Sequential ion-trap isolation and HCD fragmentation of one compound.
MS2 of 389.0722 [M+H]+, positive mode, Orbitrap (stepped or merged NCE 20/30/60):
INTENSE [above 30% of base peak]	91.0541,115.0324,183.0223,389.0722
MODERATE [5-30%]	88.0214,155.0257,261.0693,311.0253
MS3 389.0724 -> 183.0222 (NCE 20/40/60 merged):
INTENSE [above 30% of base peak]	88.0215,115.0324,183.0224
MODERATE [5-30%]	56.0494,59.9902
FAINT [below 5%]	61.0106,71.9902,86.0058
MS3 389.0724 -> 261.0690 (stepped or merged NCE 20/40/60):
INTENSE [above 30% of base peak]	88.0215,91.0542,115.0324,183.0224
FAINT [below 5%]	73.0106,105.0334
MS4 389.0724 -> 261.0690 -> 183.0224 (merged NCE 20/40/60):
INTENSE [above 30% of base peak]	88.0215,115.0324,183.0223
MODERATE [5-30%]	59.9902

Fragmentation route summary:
C19H18ClN2O3S+ -(C12H11ClO)-> C7H7N2O2S+
C19H18ClN2O3S+ -(C6H5ClO)-> C13H13N2O2S+ -(C6H6)-> C7H7N2O2S+
Elemental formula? C19H17ClN2O3S. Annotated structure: c1(Cc2c(O)nc(SCCOc3ccc(Cl)cc3)[nH]c2=O)ccccc1. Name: 5-benzyl-2-{[2-(4-chlorophenoxy)ethyl]sulfanyl}-6-hydroxy-4(3H)-pyrimidinone.
